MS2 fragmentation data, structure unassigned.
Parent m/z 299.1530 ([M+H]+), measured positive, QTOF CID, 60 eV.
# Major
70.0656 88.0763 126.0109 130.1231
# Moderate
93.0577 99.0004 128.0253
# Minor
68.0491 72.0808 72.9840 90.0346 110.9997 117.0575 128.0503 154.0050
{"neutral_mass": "298.1448", "precursor_ion": "C15H24ClN2O2+", "formula": "C15H23ClN2O2", "groups": "amide, alcohol, tertiary amine, benzene ring, aryl chloride", "smiles": "CC(O)CN(CCC(=O)Nc1ccccc1Cl)C(C)C"}
